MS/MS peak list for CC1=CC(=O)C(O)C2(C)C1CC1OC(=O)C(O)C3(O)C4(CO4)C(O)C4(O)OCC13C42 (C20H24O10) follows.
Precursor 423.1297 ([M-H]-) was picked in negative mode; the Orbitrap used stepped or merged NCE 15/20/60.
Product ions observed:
```
331.118	100% [C18H19O6-];
301.108	47% [C17H17O5-];
313.108	29% [C18H17O5-];
423.129	17% [C20H23O10-];
375.108	14% [C19H19O8-];
387.109	13% [C20H19O8-];
343.118	12% [C19H19O6-];
137.060	11% [C8H9O2-]
```
